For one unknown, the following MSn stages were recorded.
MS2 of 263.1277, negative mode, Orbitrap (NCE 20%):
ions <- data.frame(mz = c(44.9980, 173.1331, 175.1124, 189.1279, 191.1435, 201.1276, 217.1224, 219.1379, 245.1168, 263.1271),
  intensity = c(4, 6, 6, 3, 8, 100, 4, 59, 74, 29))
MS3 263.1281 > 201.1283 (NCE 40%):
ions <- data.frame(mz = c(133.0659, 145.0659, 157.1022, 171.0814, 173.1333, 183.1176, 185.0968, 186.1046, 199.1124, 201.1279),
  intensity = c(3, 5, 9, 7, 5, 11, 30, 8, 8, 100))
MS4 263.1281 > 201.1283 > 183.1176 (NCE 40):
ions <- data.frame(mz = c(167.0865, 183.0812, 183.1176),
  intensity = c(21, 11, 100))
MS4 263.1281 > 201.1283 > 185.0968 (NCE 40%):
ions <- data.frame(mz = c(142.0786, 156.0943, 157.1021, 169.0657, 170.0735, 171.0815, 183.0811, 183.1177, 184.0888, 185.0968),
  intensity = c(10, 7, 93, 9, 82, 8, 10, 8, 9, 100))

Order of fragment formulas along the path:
C15H19O4- -(CH2O3)-> C14H17O- -(H2O)-> C14H15-
C15H19O4- -(CH2O3)-> C14H17O- -(CH4)-> C13H13O-
Adduct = [M-H]-
Formula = C15H20O4
Smiles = CC1=C2CC(C)(C)CC2C(O)C2=C(C1)C(=O)OC2O
Name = Blennin B
Reported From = Lactarius blennius
